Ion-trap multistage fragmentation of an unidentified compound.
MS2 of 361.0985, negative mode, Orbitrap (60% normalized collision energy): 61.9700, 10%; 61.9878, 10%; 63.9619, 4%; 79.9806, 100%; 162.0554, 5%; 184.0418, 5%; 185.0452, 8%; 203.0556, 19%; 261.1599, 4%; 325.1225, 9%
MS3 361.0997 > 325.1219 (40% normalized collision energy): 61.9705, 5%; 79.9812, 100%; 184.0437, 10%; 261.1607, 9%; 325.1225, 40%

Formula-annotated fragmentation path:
C15H22ClN2O4S- -(ClH)-> C15H21N2O4S-
Adduct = [M+Cl]-
Formula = C15H22N2O4S
Smiles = C1CCC(NC(=O)c2cc(C)c(C)c(S(N)(=O)=O)c2)CCO1
